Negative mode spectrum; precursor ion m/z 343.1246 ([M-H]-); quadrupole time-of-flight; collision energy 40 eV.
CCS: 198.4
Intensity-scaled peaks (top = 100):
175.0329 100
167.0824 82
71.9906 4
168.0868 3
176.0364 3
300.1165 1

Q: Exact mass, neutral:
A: 344.1307
Q: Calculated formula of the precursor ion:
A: C17H19N4O2S-
Q: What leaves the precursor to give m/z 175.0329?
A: C8H12N2O2
Q: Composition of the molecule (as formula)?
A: C17H20N4O2S
Q: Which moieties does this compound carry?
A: amide; urea; benzene ring; thiazole
Q: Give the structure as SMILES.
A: NC(=O)C1CCCCC1NC(=O)Nc1nc(-c2ccccc2)cs1
